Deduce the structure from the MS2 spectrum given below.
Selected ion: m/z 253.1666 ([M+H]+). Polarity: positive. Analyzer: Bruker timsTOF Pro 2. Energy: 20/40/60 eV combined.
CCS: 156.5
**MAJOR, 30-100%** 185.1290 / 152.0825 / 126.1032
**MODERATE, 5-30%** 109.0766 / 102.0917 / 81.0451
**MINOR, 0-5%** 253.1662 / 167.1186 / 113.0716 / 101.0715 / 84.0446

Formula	C12H20N4O2
Smiles	C(C)(Cn1cccn1)NC(=O)NCC1CCOC1
